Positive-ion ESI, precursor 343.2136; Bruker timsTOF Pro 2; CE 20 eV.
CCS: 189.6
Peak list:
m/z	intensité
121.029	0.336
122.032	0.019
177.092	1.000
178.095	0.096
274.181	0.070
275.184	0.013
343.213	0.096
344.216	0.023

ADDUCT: [M+H]+
PRECURSOR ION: C19H27N4O2+
FRAGMENTS: 274.181 C17H24NO2+, 177.092 C11H13O2+, 121.029 C7H5O2+
FORMULA: C19H26N4O2
RDBE: 9
SMILES: n1nccn1CC1CCCN(C(=O)c2ccc(OC(C)CC)cc2)C1
NAME: 1-[4-(butan-2-yloxy)benzoyl]-3-[(1H-1,2,3-triazol-1-yl)methyl]piperidine
